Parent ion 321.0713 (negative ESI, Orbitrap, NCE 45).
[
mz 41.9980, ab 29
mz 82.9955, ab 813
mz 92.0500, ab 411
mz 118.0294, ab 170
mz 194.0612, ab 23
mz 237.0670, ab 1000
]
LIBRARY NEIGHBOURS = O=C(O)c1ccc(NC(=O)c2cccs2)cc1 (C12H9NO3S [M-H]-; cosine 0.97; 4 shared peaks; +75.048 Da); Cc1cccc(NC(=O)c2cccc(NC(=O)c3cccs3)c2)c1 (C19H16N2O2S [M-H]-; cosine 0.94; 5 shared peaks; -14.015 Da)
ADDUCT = [M-H]-
FORMULA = C18H14N2O2S
PRECURSOR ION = C18H13N2O2S-
FRAGMENTS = 237.0670 C14H9N2O2-, 118.0294 C7H4NO-, 92.0500 C6H6N-, 82.9955 C4H3S-
DIAGNOSTIC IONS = 41.9980 = cyanate
GROUPS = amide; benzene ring; thiophene
SMILES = O=C(Nc1ccccc1)c1ccc(NC(=O)c2cccs2)cc1
